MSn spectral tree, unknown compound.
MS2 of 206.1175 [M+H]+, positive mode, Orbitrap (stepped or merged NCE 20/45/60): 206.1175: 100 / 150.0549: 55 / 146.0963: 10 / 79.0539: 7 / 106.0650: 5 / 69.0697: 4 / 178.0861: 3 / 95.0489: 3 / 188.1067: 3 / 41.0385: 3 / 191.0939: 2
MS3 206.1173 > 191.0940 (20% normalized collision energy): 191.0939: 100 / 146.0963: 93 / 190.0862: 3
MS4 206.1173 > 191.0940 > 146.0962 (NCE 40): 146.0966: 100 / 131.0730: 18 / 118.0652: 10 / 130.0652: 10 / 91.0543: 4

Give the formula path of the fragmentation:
C12H16NO2+ -(CH3)-> C11H13NO2+ -(CHO2)-> C10H12N+
FORMULA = C12H15NO2
SMILES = O=C(O)c1ccc(N2CCCCC2)cc1
